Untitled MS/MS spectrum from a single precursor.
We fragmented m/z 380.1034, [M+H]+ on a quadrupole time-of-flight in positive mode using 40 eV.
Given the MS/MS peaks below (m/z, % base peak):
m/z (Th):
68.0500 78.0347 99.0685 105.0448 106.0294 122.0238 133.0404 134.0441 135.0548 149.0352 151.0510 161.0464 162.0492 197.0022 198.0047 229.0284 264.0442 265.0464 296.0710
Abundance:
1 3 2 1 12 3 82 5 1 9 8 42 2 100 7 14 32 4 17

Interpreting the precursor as [M+H]+ gives M = 380.1034 - 1.0073, i.e. 379.0961 Da.
Of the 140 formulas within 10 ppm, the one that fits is C15H17N5O5S (+2.9 ppm, RDBE 10).
Fragment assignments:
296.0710 C12H14N3O4S+, loss of C3H4N2O
264.0442 C11H10N3O3S+, loss of C4H8N2O2
229.0284 C8H9N2O4S+, loss of C7H9N3O
197.0022 C7H5N2O3S+, loss of C8H13N3O2
133.0404 C7H5N2O+, loss of C8H13N3O4S
Verdict: COC1CC(c2nc(C)no2)N(S(=O)(=O)c2cnc3onc(C)c3c2)C1 (formula C15H17N5O5S).
